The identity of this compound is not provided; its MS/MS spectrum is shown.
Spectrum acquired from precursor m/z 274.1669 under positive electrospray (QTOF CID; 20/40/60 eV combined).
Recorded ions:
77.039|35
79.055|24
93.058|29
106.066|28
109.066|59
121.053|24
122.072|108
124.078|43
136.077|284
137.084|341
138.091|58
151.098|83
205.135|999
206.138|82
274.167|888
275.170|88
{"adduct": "[M+H]+", "formula": "C14H19N5O", "smiles": "n1cn[nH]c1C1CCCN1Cc1cc(OC)cc(C)n1"}
